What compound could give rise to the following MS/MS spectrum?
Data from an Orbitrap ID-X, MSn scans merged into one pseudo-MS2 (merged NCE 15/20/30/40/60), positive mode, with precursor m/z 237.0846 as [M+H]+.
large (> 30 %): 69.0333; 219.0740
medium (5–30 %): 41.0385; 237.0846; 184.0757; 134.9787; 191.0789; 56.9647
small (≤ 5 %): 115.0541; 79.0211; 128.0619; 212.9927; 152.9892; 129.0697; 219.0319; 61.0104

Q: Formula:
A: C9H11F3N2O2
Q: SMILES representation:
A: Cc1cc(C(F)(F)F)nn1CC(C)C(=O)O
